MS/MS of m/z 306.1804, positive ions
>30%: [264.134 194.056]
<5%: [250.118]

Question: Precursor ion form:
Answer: [M+H]+
Question: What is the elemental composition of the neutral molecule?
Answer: C16H23N3O3
Question: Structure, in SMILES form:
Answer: CCCOc1ccnc2c1c(=O)n(CCC(C)C)c(=O)n2C
Question: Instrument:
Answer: Orbitrap ID-X
Question: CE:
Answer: 30% (normalized)
